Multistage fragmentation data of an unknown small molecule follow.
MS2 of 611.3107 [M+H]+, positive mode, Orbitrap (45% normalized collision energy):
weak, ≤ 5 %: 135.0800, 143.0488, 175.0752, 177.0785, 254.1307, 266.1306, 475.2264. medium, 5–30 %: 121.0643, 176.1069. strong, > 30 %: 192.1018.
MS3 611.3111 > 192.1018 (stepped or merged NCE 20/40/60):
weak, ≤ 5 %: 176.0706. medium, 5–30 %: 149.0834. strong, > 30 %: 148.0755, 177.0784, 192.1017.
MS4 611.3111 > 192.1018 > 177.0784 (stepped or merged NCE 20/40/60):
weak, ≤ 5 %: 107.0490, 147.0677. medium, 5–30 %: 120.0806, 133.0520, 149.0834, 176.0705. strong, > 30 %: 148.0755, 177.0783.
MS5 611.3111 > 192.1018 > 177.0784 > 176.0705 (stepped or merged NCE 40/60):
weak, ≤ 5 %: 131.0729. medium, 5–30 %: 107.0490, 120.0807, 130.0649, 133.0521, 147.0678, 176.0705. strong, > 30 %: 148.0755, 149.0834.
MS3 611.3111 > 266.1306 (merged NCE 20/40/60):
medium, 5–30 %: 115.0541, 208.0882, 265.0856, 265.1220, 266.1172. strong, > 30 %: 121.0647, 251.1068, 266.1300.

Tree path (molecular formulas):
C37H43N2O6+ -(C26H29NO4)-> C11H14NO2+ -(CH3)-> C10H11NO2+ -(H)-> C10H10NO2+
C37H43N2O6+ -(C19H25N2O4)-> C18H18O2+
formula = C37H42N2O6
smiles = COc1ccc(CC2c3cc(Oc4cc(CC5c6cc(O)c(OC)cc6CCN5C)ccc4O)c(OC)cc3CCN2C)cc1
name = Isoliensinine
